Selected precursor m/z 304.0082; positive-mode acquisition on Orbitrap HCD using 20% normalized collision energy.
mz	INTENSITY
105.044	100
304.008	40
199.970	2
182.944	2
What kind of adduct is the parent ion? [M+H]+
Identify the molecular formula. C13H10BrN3O
Proposed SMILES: O=C(NN=Cc1ccncc1)c1ccccc1Br
What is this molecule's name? 2-bromo-N'-[(E)-pyridin-4-ylmethylidene]benzohydrazide
